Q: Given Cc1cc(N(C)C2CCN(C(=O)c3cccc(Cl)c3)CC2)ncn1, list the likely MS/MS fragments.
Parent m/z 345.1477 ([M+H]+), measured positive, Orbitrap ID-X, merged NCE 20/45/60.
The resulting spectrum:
high: 124.086 [C6H10N3+] 138.994 [C7H4ClO+] 345.147 [C18H22ClN4O+]
mid: 80.049 [C5H6N+] 222.068 [C12H13ClNO+]
low: 140.026 [C7H7ClN+] 170.074 224.121
